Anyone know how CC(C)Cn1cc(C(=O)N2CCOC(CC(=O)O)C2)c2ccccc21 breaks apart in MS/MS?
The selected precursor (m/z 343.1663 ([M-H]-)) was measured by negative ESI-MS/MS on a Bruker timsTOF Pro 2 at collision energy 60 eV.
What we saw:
'116.0511','1.00'
'172.1134','0.97'
'130.0663','0.30'
'144.0452','0.14'
'156.0823','0.11'
'131.0383','0.11'
'129.0598','0.10'
'195.0567','0.10'
CCS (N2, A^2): 183.6
